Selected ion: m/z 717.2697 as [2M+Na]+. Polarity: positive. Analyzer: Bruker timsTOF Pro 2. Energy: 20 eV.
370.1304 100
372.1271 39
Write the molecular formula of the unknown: C18H22ClN3O2
